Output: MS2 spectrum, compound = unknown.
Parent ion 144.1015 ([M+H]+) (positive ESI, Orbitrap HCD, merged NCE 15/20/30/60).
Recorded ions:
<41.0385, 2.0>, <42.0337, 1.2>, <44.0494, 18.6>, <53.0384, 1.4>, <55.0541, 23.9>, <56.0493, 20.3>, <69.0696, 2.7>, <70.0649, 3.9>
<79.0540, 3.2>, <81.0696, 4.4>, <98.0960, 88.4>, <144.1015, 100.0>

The [M+H]+ assignment implies a neutral mass of 144.1015 - 1.0073 = 143.0942 Da.
Candidate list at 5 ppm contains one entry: C7H13NO2 (-2.8 ppm, RDBE 2).
Here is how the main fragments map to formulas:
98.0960 C6H12N+, loss of formic acid (or H2O + CO) (CH2O2)
81.0696 C6H9+, loss of CH5NO2
56.0493 C3H6N+, loss of C4H8O2
55.0541 C4H7+, loss of C3H7NO2
44.0494 C2H6N+, loss of C5H8O2
Bond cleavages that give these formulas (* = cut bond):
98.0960 *C1CCCCCN1
56.0493 *CCCN*
Matched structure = azepane-2-carboxylic acid, C7H13NO2, O=C(O)C1CCCCCN1
